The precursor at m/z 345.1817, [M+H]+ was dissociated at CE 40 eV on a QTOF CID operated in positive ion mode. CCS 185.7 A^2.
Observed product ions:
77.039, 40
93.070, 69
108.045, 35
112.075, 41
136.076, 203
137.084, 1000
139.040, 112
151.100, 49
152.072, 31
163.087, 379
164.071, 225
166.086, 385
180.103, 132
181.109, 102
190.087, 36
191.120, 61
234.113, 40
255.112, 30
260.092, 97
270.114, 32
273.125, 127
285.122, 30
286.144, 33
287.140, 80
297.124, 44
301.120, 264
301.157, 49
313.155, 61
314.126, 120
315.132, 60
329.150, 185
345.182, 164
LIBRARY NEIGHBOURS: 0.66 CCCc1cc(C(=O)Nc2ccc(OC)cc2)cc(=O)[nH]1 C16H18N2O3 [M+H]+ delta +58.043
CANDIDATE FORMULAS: C19H24N2O4 (+2.4 ppm), C17H29O5P (-2.4 ppm), C18H29ClO4 (-2.9 ppm), C12H21FN8O3 (+6.9 ppm), C16H28N2O4S (-7.4 ppm); 52 CHNOPSFCl formulas within 10 ppm
FORMULA: C19H24N2O4
FRAGMENTS: 329.150 C18H21N2O4+, 301.120 C16H17N2O4+, 180.103 C10H14NO2+, 166.086 C9H12NO2+, 164.071 C9H10NO2+, 163.087 C9H11N2O+, 137.084 C8H11NO+, 136.076 C8H10NO+
GROUPS: amide, methoxy, benzene ring, pyridine
NAME: N-(3,4-dimethoxyphenyl)-N-ethyl-2-oxo-6-propyl-1,2-dihydropyridine-4-carboxamide
SMILES: CCCc1cc(C(=O)N(CC)c2ccc(OC)c(OC)c2)cc(=O)[nH]1
